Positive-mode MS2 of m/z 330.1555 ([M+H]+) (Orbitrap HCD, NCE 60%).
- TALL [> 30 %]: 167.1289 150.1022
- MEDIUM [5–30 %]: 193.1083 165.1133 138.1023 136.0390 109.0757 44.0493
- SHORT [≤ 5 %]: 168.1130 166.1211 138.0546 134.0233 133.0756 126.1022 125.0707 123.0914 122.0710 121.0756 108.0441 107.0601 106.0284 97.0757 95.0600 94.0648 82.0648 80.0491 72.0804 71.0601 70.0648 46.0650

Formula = C16H19N5O3
Smiles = Cc1cc(CNC(=O)Nc2ccc3c(c2)OCO3)nc(N(C)C)n1
